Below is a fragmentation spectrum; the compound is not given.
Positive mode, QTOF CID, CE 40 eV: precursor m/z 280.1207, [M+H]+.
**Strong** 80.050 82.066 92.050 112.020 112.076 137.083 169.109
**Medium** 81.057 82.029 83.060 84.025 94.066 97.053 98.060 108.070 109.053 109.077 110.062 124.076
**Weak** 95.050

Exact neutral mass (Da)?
279.1132
Give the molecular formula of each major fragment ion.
112.076 C6H10NO+; 112.020 C5H3FNO+; 92.050 C6H6N+; 82.066 C5H8N+; 80.050 C5H6N+
Give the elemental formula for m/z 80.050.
C5H6N+
Which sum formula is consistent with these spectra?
C12H14FN5O2
Sum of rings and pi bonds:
8
Putative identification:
4-[(3S,4S)-1-(4-fluoro-1H-pyrrole-2-carbonyl)-4-methoxypyrrolidin-3-yl]-1H-1,2,3-triazole
Connectivity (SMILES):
C1C(c2c[nH]nn2)C(OC)CN1C(=O)c1cc(F)c[nH]1
